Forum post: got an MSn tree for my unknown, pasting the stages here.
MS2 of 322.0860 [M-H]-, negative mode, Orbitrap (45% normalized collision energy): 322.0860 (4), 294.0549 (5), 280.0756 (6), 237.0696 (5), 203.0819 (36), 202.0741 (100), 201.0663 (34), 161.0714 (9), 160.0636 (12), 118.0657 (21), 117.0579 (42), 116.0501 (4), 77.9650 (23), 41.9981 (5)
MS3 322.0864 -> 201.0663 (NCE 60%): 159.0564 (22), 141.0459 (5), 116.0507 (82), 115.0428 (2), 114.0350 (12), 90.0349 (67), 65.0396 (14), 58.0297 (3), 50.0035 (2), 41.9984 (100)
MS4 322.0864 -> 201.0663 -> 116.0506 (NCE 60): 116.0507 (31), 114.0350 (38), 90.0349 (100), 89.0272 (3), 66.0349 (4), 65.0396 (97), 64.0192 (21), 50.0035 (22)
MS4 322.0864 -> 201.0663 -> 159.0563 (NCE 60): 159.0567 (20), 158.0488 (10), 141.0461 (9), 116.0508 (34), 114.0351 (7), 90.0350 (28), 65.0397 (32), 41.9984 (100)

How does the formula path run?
C14H16N3O4S- -(C3H7NO2S)-> C11H9N2O2- -(C3H3NO2)-> C8H6N-
C14H16N3O4S- -(C3H7NO2S)-> C11H9N2O2- -(C2H2O)-> C9H7N2O-
{"formula": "C14H17N3O4S", "smiles": "O=C1CC(c2ccc(NS(=O)(=O)N3CCC3)cc2)CC(=O)N1"}
